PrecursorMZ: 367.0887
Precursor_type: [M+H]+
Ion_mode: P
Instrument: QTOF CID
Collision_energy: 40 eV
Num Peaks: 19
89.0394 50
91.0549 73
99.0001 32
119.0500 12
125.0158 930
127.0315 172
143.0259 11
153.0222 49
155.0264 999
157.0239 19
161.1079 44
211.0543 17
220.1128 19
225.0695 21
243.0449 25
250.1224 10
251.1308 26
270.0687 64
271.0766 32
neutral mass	366.0805
diagnostic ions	125.0158 = chlorobenzyl, 91.0549 = benzyl/tropylium
formula	C17H19ClN2O3S
rdbe	9
smiles	COc1ccc(Cl)cc1CN1CCCc2ccc(S(N)(=O)=O)cc21
